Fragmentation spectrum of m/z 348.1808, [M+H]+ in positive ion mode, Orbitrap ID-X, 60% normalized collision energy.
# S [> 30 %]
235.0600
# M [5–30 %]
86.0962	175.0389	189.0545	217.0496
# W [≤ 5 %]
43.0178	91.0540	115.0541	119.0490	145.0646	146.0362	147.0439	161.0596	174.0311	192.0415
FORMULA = C19H25NO5
SMILES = CCOC(=O)c1c(C)oc2c(CN3CCCCC3)cc(OC)c(O)c12
NAME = ethyl 4-hydroxy-5-methoxy-2-methyl-7-(1-piperidinylmethyl)-1-benzofuran-3-carboxylate
